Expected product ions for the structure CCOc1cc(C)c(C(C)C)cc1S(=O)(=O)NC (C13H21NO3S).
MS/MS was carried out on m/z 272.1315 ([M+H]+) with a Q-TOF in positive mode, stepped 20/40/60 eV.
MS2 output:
77.0387 104
79.0543 86
91.0543 191
103.0547 60
105.0703 329
115.0546 66
120.0936 106
133.0652 155
135.0807 95
149.0964 54
153.0369 64
182.0402 138
197.0636 999
199.0609 72
223.0791 56
241.0892 73
